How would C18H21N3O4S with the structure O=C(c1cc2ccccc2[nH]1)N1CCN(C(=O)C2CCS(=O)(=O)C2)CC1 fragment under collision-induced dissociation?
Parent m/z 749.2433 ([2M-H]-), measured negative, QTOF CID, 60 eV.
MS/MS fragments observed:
**DOMINANT (over 30%)** 308.141,310.157
**INTERMEDIATE (5 to 30%)** 228.114
**MINOR (up to 5%)** 90.986,116.050,196.077,210.104
